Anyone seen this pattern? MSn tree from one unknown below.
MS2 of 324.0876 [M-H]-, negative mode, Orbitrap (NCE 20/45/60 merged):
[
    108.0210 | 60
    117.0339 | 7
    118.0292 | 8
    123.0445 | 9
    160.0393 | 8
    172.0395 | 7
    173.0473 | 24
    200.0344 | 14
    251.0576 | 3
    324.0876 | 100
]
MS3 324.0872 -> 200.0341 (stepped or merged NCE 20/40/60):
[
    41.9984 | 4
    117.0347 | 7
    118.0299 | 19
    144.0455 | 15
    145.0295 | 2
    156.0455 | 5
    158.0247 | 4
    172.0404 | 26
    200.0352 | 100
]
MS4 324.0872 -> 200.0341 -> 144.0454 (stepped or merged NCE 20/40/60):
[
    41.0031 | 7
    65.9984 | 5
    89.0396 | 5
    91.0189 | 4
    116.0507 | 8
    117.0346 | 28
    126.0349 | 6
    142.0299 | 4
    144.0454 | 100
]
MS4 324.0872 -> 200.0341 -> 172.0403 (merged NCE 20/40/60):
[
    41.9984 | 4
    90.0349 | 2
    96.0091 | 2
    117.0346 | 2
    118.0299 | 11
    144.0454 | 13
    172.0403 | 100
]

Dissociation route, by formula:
C18H14NO5- -(C7H8O2)-> C11H6NO3- -(C2O2)-> C9H6NO-
C18H14NO5- -(C7H8O2)-> C11H6NO3- -(CO)-> C10H6NO2-
1. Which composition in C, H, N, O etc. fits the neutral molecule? C18H15NO5
2. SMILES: COc1ccc(OCC(=O)Nc2cc(=O)oc3ccccc23)cc1
